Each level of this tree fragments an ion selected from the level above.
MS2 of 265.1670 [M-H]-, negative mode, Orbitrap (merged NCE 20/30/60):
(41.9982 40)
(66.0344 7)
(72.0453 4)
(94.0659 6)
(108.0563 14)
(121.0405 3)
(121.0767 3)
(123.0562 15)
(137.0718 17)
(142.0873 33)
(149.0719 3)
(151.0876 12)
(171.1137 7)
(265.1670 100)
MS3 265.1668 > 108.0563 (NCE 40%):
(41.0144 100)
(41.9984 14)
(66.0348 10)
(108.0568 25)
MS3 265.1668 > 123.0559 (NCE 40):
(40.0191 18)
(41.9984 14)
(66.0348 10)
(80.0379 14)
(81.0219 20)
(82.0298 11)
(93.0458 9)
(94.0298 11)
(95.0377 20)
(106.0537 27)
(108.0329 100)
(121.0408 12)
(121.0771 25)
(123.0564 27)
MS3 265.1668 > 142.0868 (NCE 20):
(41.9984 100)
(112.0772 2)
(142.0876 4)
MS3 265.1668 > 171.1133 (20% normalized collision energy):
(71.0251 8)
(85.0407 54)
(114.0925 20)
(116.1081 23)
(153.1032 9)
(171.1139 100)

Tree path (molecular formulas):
C13H21N4O2- -(C8H15NO2)-> C5H6N3-
C13H21N4O2- -(C6H9N3)-> C7H12NO2-
Q: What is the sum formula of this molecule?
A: C13H22N4O2
Q: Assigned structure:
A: CC(C)CC(O)CNC(=O)Cn1cc(C2CC2)nn1
